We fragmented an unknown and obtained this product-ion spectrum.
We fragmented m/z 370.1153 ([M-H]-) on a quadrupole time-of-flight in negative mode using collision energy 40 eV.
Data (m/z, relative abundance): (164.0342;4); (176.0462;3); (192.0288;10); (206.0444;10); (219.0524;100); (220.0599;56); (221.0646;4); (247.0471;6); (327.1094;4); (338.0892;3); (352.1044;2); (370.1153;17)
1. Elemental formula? C17H17N5O5
2. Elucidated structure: COc1ccccc1NC(=O)CCc1nc2c(=O)[nH]c(=O)n(C)c2nc1O
